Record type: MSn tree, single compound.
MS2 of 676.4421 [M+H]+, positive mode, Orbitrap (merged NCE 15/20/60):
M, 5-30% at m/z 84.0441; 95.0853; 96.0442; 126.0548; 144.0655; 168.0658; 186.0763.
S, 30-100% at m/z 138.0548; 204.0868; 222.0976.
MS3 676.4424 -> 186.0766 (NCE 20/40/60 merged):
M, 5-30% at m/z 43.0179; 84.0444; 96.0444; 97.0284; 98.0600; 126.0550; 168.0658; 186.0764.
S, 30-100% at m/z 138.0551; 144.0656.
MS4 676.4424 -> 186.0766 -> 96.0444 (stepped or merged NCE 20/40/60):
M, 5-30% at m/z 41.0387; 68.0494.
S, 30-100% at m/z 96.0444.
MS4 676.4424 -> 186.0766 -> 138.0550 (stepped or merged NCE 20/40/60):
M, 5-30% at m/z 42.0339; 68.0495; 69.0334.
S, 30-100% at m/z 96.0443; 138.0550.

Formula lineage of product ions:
C38H62NO9+ -(C30H50O5)-> C8H12NO4+ -(C3H6O3)-> C5H6NO+
C38H62NO9+ -(C30H50O5)-> C8H12NO4+ -(CH4O2)-> C7H8NO2+
Formula: C38H61NO9
Np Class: Terpenoids; Triterpenoids
Smiles: CC(=O)NC1C(OC2CCC3(C)C(CCC4(C)C3CC=C3C5CC(C)(C)CCC5(C(=O)O)C(O)CC34C)C2(C)C)OC(CO)C(O)C1O
